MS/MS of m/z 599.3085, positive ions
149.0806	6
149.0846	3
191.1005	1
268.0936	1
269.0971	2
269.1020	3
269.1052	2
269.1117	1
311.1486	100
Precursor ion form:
[2M+Na]+
Which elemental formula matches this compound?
C15H20N4O2
Which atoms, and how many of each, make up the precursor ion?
C30H40N8NaO4+
Interpreted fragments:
311.1486 C15H20N4NaO2+
Assigned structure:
n1ncn(C)c1CCNC(=O)c1ccccc1OC(C)C
Instrument:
Bruker timsTOF Pro 2
CE:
40 eV
Collision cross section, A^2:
246.0
